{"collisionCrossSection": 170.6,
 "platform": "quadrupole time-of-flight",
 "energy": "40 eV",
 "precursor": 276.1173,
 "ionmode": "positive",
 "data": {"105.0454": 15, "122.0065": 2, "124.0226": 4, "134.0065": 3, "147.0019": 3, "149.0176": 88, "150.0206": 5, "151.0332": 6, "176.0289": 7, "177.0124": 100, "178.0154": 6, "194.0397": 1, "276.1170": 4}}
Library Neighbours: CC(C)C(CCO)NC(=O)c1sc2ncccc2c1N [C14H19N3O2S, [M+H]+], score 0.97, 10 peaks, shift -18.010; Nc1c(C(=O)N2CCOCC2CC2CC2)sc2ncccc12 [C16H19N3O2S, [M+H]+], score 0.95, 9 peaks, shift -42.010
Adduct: [M+H]+
Candidate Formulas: C14H17N3OS (+2.9 ppm), C13H22ClNOS (-3.8 ppm), C16H15F2NO (-7.8 ppm), C16H18ClNO (+8.5 ppm), C7H14FN9S (+8.5 ppm); 26 CHNOPSFCl formulas within 10 ppm
Formula: C14H17N3OS
Fragments: 177.0124 C8H5N2OS+; 176.0289 C8H6N3S+; 151.0332 C7H7N2S+; 149.0176 C7H5N2S+; 147.0019 C7H3N2S+
Smiles: Nc1c(C(=O)NC2CCCCC2)sc2ncccc12
